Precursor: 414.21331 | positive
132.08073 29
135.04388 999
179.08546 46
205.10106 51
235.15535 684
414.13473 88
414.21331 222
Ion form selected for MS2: [M+H]+. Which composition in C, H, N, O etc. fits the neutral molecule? C21H27N5O4. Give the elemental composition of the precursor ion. C21H28N5O4+. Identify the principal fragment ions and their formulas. 235.15535 C12H19N4O+, 135.04388 C8H7O2+. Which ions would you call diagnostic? 135.04388 = methylenedioxybenzyl or methoxybenzoyl. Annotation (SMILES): Cn1nc(C2CCN(CC(=O)NCc3ccc4c(c3)OCO4)CC2)n(C2CC2)c1=O. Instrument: Orbitrap ID-X. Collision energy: 30% (normalized).
